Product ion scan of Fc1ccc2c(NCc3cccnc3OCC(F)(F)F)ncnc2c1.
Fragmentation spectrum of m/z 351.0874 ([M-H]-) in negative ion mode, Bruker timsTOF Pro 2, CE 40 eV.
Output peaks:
68.9968 874, 79.0009 443, 99.0076 511, 103.0308 224, 136.0205 383, 147.0362 192, 224.0629 375, 251.0748 1000
